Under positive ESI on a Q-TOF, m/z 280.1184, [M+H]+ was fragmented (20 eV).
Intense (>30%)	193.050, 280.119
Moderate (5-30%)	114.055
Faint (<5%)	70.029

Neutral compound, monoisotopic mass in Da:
279.1107
Formula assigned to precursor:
C14H18NO5+
Major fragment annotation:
193.050 C10H9O4+, 114.055 C5H8NO2+
What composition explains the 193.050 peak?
C10H9O4+
From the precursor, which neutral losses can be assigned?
C4H9NO (morpholine) to 193.050
What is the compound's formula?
C14H17NO5
Degree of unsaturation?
7
Substructures:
amide, methoxy, benzene ring, morpholine
Suggested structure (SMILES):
c1c(C(=O)N2CCOCC2)cc2c(c1OC)OCCO2
Assigned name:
4-(8-methoxy-2,3-dihydro-1,4-benzodioxine-6-carbonyl)morpholine
